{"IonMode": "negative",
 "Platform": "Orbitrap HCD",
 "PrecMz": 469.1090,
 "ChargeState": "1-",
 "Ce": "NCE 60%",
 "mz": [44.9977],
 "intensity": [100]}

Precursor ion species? [M+HCOO]-
Assigned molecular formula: C21H25ClO5S
What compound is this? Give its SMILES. CCOc1ccc(Cc2cc(C3OC(SC)C(O)C(O)C3O)ccc2Cl)cc1
State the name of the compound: Sotagliflozin
